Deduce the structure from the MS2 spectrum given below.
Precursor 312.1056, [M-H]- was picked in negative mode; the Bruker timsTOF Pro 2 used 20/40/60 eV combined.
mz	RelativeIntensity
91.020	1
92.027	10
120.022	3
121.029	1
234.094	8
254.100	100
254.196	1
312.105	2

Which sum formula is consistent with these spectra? C15H17F2NO4. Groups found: carboxylic acid; amide; benzene ring; piperidine. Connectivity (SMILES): O=C(O)COc1ccc(C(=O)N2CCC(C(F)F)CC2)cc1. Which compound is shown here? 2-{4-[4-(difluoromethyl)piperidine-1-carbonyl]phenoxy}acetic acid.
